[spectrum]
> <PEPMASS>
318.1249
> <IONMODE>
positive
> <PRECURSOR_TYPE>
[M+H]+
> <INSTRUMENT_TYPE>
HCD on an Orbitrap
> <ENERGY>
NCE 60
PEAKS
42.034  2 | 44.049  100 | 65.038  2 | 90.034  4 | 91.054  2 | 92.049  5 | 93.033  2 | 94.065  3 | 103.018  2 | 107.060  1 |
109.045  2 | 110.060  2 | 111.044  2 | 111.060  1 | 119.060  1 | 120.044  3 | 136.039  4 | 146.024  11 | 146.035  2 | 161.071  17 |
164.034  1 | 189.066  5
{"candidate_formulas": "C16H16FN3O3 (+0.2 ppm), C13H20ClF4NO (+2.1 ppm), C12H20F4NO2P (+2.7 ppm), C10H17FN7O2P (+3.4 ppm), C12H25Cl2NO4 (+4.9 ppm); 26 CHNOPSFCl formulas within 5 ppm", "formula": "C16H16FN3O3", "smiles": "c1(C(N)=O)cccc(NC(=O)NCCOc2ccc(F)cc2)c1"}
